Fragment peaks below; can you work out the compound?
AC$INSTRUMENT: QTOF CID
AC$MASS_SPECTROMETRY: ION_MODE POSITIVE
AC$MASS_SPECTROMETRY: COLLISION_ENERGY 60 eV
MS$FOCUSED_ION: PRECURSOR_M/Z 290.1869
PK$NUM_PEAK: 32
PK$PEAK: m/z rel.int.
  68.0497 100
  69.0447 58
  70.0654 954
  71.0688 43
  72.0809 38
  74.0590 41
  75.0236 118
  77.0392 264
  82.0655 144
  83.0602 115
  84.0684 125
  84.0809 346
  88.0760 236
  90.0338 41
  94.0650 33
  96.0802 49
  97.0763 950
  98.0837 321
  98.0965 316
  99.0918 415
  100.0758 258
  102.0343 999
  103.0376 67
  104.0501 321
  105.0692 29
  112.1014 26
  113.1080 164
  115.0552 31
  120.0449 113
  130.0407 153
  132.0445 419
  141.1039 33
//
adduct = [M+H]+
formula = C16H23N3O2
smiles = C1CN(CCCOc2ccc(C#N)cc2)CCN1CCO
